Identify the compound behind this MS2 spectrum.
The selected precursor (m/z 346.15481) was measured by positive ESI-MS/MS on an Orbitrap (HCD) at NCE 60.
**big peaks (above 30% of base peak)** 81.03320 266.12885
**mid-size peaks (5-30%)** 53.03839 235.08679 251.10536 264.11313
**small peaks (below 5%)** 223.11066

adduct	[M+H]+
neutral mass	345.1477
precursor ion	C21H20N3O2+
fragments	266.12885 C16H16N3O+, 81.03320 C5H5O+, 53.03839 C4H5+
formula	C21H19N3O2
rdbe	14
groups	methoxy, benzene ring, furan, pyrimidine
smiles	COc1ccc(-c2nc(N(C)Cc3ccco3)c3ccccc3n2)cc1
name	N-[(FURAN-2-YL)METHYL]-2-(4-METHOXYPHENYL)-N-METHYLQUINAZOLIN-4-AMINE
